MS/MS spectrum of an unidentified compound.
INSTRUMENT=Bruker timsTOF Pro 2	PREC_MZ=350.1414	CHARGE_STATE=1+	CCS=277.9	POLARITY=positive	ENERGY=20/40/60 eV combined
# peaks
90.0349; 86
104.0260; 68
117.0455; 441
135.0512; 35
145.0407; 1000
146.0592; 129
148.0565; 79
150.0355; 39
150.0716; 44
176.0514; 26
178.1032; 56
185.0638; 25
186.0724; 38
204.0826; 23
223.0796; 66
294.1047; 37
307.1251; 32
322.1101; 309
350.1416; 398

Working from [M+H]+: M = 350.1414 - 1.0073 = 349.1341 Da.
formula_candidates=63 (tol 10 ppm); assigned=C19H16FN5O; error=+0.7 ppm; rdbe=14
Fragment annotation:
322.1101 C17H13FN5O+, loss of ethylene (C2H4)
223.0796 C15H10FN+, loss of C4H7N4O
178.1032 C11H13FN+, loss of C8H4N4O
150.0716 C9H9FN+, loss of C10H8N4O
148.0565 C9H7FN+, loss of C10H10N4O
Observed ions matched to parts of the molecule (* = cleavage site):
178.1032 *N1CC2(CCC2)c2c(F)cccc21
The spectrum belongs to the C19H16FN5O compound O=C(c1ccc(-n2cnnn2)cc1)N1CC2(CCC2)c2c(F)cccc21.
